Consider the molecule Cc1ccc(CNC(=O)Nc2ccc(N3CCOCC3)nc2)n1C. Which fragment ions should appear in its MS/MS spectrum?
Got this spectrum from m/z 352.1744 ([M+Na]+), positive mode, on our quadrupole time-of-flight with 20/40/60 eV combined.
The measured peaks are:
**large, > 30 %** 108.082 [C7H10N+] 352.174 [C17H23N5NaO2+]
**medium, 5–30 %** 72.081 [C4H10N+] 108.088 197.083 [C11H9N4+] 245.102 [C10H14N4NaO2+] 250.112
Collision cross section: 193.3
